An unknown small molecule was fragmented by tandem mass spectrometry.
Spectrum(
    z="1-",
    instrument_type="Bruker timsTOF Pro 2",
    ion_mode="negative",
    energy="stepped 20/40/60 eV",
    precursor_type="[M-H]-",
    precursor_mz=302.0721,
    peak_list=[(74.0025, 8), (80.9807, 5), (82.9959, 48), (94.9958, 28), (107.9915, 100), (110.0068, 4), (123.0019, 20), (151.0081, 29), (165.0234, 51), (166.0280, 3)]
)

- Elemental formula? C13H13N5O2S
- Enter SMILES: CC(NC(=O)Cn1nnc(-c2cccs2)n1)c1ccco1
